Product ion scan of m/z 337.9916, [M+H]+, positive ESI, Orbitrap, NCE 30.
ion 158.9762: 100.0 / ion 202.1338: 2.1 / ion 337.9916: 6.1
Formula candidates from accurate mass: C14H9Cl2N3OS (0.0 ppm), C8H6F2N5O4PS (-0.9 ppm), C14H2F3NO6 (+2.7 ppm), C9H4Cl2F3N7 (-4.2 ppm); 44 CHNOPSFCl formulas within 5 ppm. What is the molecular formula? C14H9Cl2N3OS. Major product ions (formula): 158.9762 C7H5Cl2+. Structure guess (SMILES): O=c1nc(SCc2ccc(Cl)c(Cl)c2)nc2ccccn12.
